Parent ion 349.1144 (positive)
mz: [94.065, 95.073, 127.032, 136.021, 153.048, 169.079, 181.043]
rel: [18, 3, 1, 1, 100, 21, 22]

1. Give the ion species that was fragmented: [M+H]+
2. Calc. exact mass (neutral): 348.1079
3. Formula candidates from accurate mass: C21H14F2N2O (-0.9 ppm), C16H20N4OS2 (-2.1 ppm), C15H19ClF6 (-2.4 ppm), C13H21N2O7P (-4.3 ppm); 50 CHNOPSFCl formulas within 5 ppm
4. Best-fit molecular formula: C16H20N4OS2
5. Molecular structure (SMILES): c1(NC(=O)CSc2nc(C)cc(C)n2)nc2c(s1)CC(C)CC2
6. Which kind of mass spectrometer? Orbitrap ID-X
7. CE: NCE 60
